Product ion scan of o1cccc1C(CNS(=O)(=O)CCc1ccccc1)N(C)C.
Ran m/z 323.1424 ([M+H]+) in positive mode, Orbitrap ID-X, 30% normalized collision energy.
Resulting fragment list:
[
105.0698	999 = C8H9+
214.1228	209
109.0522	190 = C6H7NO+
278.0847	157 = C14H16NO3S+
46.0651	155 = C2H8N+
108.0443	82 = C6H6NO+
110.0600	47 = C6H8NO+
81.0334	24 = C5H5O+
]
